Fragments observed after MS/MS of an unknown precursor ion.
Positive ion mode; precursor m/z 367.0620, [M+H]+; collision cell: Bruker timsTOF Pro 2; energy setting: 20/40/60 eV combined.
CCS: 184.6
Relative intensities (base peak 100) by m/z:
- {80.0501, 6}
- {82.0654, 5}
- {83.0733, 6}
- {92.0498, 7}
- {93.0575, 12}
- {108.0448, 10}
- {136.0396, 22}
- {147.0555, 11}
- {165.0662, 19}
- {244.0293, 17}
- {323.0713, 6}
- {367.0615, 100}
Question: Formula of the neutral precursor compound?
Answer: C17H16Cl2N2O3
Question: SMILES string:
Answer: O=C(O)c1cccnc1CN1CCC(Oc2ccc(Cl)c(Cl)c2)C1
